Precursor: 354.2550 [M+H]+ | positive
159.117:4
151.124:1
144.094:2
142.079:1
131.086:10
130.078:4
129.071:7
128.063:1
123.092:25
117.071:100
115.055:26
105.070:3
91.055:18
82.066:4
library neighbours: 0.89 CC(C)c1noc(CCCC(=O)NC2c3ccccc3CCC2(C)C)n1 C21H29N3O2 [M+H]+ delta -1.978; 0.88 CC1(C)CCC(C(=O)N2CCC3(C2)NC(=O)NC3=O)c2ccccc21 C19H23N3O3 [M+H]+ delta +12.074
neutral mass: 353.2467
formula: C22H31N3O
diagnostic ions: 91.055 = benzyl/tropylium
rdbe: 9
name: N-(2,2-dimethyl-1,2,3,4-tetrahydronaphthalen-1-yl)-2-methyl-3-(1,3,5-trimethyl-1H-pyrazol-4-yl)propanamide
smiles: Cc1nn(C)c(C)c1CC(C)C(=O)NC1c2ccccc2CCC1(C)C
instrument: Bruker timsTOF Pro 2
collision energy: 60 eV
ccs: 183.0
